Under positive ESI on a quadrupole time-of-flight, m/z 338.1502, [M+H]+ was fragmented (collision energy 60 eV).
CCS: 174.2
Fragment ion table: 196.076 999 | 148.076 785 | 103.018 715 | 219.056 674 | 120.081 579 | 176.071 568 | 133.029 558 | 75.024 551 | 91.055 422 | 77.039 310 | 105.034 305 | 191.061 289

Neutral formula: C19H19N3O3. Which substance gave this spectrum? N1,N1-dimethyl-N3-(2-oxo-1,2,3,4-tetrahydroquinolin-7-yl)benzene-1,3-dicarboxamide. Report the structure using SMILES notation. c1cc(NC(=O)c2cccc(C(=O)N(C)C)c2)cc2c1CCC(=O)N2.
